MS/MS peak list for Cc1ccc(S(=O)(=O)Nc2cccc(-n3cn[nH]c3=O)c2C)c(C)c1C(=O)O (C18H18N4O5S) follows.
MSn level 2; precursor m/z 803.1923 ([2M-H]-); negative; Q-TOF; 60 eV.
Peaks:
**S [>30%]** 145.064; 314.097
**M [5-30%]** 189.078 [C9H9N4O-]
CCS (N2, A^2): 272.6
